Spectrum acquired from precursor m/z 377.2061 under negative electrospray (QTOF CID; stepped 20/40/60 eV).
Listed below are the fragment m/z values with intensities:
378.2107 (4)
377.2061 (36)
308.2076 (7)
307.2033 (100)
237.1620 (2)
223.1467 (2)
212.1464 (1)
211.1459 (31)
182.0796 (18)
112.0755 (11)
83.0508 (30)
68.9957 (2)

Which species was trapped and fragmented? [M-H]-. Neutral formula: C18H29F3N2O3. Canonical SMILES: O=C(NC1CCOC2(CCCCC2)C1)N1CCCC(C(O)C(F)(F)F)C1.
